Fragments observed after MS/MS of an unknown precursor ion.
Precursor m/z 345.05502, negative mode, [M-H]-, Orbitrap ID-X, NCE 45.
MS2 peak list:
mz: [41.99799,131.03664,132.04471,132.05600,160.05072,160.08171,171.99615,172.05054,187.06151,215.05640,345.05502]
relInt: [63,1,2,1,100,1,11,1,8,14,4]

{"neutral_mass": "346.0633", "fragments": "215.05640 C10H7N4O2-; 187.06151 C9H7N4O-; 160.05072 C8H6N3O-; 41.99799 CNO-", "diagnostic_ions": "41.99799 = cyanate", "formula": "C16H12ClFN4O2", "groups": "amide, benzene ring, pyrazole, pyrimidine, aryl fluoride, aryl chloride", "smiles": "C1Cc2nc3cc[nH]n3c(=O)c2CN1C(=O)c1cc(F)ccc1Cl"}
